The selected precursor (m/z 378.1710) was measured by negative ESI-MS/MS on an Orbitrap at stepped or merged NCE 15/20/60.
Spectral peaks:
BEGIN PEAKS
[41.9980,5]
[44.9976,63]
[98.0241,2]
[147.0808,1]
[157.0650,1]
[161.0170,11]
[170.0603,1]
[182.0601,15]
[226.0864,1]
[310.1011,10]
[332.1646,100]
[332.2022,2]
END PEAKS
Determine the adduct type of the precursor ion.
[M+HCOO]-
What's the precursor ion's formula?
C23H24NO4-
Assignment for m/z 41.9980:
CNO-
Empirical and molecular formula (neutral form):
C22H23NO2
What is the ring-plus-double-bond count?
12
Groups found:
amide, alcohol, benzene ring
Compound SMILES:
CC(O)(CCc1ccccc1)CNC(=O)c1cccc2ccccc12
